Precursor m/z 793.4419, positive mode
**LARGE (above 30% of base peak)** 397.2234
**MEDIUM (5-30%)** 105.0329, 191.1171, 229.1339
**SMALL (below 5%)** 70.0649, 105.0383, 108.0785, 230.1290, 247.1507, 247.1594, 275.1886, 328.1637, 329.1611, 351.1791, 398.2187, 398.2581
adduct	[2M+H]+
neutral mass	396.2161
formula	C22H28N4O3
fragments	397.2234 C22H29N4O3+, 328.1637 C18H22N3O3+, 275.1886 C15H23N4O+, 229.1339 C14H17N2O+, 191.1171 C11H15N2O+, 105.0329 C7H5O+
diagnostic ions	105.0329 = benzoyl, 70.0649 = pyrrolinium (proline/pyrrolidine immonium)
smiles	Cc1noc(C)c1C(C)C(=O)NCC1CN(C(=O)c2ccccc2)C2CCN1C2
instrument	Bruker timsTOF Pro 2
collision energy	60 eV
ccs	272.0
